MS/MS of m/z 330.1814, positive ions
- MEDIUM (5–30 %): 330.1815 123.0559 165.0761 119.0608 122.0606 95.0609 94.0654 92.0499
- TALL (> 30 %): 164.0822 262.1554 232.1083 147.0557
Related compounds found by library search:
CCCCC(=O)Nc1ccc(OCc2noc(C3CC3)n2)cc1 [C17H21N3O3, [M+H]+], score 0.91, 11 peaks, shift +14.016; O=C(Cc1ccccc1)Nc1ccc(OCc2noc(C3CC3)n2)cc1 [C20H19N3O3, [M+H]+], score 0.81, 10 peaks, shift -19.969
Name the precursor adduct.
[M+H]+
Computed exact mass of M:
329.1739
Which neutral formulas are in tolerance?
C18H23N3O3 (+0.6 ppm), C17H28ClNO3 (-5.0 ppm), C16H20FN7 (-7.0 ppm), C14H19N9O (+8.7 ppm); 35 CHNOPSFCl formulas within 10 ppm
Which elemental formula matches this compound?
C18H23N3O3
Connectivity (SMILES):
CC(C)(C)CC(=O)Nc1ccc(OCc2noc(C3CC3)n2)cc1
Which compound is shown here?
N-{4-[(5-cyclopropyl-1,2,4-oxadiazol-3-yl)methoxy]phenyl}-3,3-dimethylbutanamide
Instrument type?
Bruker timsTOF Pro 2
Energy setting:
stepped 20/40/60 eV
CCS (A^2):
190.6
